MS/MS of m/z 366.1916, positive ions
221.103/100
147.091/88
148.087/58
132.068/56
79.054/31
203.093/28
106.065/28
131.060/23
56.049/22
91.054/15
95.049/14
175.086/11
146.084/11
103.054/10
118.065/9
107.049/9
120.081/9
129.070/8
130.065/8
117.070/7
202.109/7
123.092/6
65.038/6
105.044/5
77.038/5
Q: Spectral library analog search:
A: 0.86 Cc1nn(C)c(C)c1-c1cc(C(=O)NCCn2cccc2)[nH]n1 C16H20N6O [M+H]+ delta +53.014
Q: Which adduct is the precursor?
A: [M+H]+
Q: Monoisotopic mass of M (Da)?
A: 365.1852
Q: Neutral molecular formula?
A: C20H23N5O2
Q: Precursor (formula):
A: C20H24N5O2+
Q: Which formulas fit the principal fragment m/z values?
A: 203.093 C10H11N4O+, 106.065 C7H8N+, 91.054 C7H7+, 79.054 C6H7+, 56.049 C3H6N+
Q: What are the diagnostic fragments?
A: 91.054 = benzyl/tropylium
Q: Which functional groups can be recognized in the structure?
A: amide; benzene ring; morpholine; pyrazole
Q: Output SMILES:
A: Cc1nn(C)c(C)c1-c1cc(C(=O)N2CCOC(c3ccccc3)C2)[nH]n1
Q: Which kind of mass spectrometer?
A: Orbitrap ID-X
Q: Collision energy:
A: NCE 60%
